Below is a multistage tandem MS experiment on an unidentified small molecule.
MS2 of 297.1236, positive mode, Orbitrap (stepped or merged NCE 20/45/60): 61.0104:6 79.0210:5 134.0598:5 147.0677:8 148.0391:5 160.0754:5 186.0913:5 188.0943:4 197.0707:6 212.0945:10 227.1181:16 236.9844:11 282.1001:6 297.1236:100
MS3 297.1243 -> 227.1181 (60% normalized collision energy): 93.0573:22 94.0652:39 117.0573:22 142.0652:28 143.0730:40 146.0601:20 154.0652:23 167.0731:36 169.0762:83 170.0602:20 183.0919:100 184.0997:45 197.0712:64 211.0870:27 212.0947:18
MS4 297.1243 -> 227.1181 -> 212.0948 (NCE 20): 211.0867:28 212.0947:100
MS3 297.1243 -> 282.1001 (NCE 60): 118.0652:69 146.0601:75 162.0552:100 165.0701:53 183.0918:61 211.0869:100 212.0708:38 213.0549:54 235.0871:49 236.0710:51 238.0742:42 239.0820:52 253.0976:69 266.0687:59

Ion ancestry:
C17H17N2O3+ -(CH3)-> C16H14N2O3+
{"adduct": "[M+H]+", "formula": "C17H16N2O3", "class": "Pyrazoles", "smiles": "COc1ccc(-c2c(-c3ccc(O)cc3O)n[nH]c2C)cc1"}
